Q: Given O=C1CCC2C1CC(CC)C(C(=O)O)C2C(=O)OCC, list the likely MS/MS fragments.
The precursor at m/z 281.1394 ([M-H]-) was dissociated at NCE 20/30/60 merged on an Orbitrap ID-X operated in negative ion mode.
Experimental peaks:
99.0081;20
107.0496;25
121.1015;23
135.0808;50
139.0393;22
149.0963;33
161.0963;52
163.1119;253
191.1068;310
207.1017;28
235.0965;1000
281.1384;109
